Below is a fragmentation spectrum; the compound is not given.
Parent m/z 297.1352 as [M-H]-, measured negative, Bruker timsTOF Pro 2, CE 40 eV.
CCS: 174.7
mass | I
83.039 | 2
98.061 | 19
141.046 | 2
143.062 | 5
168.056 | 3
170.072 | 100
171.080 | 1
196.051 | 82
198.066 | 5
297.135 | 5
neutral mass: 298.1430
precursor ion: C16H17N4O2-
fragments: 198.066 C11H8N3O-, 196.051 C11H6N3O-, 170.072 C10H8N3-, 168.056 C10H6N3-, 98.061 C5H8NO-
formula: C16H18N4O2
rdbe: 10
groups: alcohol, urea, benzene ring, pyrrolidine, pyrimidine
smiles: O=C(Nc1cnc(-c2ccccc2)nc1)N1CCC(CO)C1
